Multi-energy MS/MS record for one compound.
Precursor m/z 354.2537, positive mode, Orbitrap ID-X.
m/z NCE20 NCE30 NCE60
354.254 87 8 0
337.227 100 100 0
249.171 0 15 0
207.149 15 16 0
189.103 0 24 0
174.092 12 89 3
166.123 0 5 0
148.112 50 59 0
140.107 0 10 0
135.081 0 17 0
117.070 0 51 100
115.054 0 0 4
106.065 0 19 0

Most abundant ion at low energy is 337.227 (C22H29N2O+); at high energy it is 117.070 (C9H9+).
Question: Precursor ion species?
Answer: [M+H]+
Question: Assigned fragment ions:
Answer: 337.227 C22H29N2O+; 207.149 C12H19N2O+; 189.103 C11H13N2O+; 174.092 C11H12NO+; 148.112 C10H14N+; 117.070 C9H9+
Question: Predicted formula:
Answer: C22H31N3O
Question: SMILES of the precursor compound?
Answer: C1c2ccccc2CC1N(C)C(=O)NCC1(N)C2CC3CC(C2)CC1C3
Question: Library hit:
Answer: 1-[(2-aminoadamantan-2-yl)methyl]-3-(2,3-dihydro-1H-inden-2-yl)-3-methylurea
